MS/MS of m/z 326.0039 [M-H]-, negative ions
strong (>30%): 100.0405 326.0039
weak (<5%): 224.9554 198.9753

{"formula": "C13H14BrNO4", "fragments": "224.9554 C9H6BrO2-, 100.0405 C4H6NO2-", "name": "1-[2-(2-bromo-5-methoxyphenyl)acetamido]cyclopropane-1-carboxylic acid", "smiles": "COc1ccc(Br)c(CC(=O)NC2(C(=O)O)CC2)c1", "instrument": "Bruker timsTOF Pro 2", "collision_energy": "20 eV", "ccs": "165.1"}
